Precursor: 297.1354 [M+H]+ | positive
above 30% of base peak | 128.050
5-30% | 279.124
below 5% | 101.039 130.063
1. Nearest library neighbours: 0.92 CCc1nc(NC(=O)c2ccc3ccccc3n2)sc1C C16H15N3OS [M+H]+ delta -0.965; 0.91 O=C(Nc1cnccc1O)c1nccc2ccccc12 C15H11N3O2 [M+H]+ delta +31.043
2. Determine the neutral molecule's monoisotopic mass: 296.1273
3. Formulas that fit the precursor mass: C9H16N10S (+0.4 ppm), C16H16N4O2 (+2.7 ppm), C10H18F2N4O4 (-5.0 ppm), C11H16F4N4O (+7.1 ppm), C11H14F2N8 (-9.5 ppm); 29 CHNOPSFCl formulas within 10 ppm
4. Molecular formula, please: C16H16N4O2
5. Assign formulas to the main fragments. 279.124 C16H15N4O+, 128.050 C9H6N+
6. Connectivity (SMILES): COCCn1ccc(NC(=O)c2nccc3ccccc23)n1
7. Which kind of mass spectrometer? Bruker timsTOF Pro 2
8. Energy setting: 40 eV
9. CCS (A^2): 167.4
